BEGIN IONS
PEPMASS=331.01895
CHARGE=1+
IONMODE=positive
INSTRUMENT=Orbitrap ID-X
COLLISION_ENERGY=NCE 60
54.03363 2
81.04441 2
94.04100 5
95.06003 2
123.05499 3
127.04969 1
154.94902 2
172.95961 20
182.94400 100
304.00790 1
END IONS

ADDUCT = [M+H]+
FORMULA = C14H11BrN4O
SMILES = Cc1cc2ncc(NC(=O)c3cccc(Br)c3)cn2n1
